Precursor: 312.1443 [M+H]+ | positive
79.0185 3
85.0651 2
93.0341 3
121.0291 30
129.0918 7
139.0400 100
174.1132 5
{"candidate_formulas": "C15H21NO6 (+0.4 ppm), C9H22FN7S2 (+2.6 ppm), C13H26FNO2S2 (-6.0 ppm); 26 CHNOPSFCl formulas within 10 ppm", "formula": "C15H21NO6", "fragments": "139.0400 C7H7O3+, 129.0918 C7H13O2+, 121.0291 C7H5O2+", "groups": "carboxylic acid; amide; furan", "smiles": "OC(=O)c1cc(CNC(=O)C(C)OCC2CCCO2)oc1C", "instrument": "Bruker timsTOF Pro 2", "collision_energy": "20/40/60 eV combined", "ccs": "177.8"}
